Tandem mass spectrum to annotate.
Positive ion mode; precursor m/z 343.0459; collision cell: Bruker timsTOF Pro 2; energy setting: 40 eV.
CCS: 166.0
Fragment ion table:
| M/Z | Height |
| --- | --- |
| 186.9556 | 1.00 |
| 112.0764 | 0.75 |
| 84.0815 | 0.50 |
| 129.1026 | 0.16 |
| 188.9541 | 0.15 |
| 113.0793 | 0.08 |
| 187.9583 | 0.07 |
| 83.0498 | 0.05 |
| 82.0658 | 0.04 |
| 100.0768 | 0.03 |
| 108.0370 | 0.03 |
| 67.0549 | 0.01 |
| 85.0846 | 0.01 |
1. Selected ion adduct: [M+H]+
2. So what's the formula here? C14H16BrFN2O2
3. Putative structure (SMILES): C1C(C)C(C(N)=O)CN1C(=O)Cc1cc(F)ccc1Br
4. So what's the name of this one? (3S,4S)-1-[2-(2-bromo-5-fluorophenyl)acetyl]-4-methylpyrrolidine-3-carboxamide
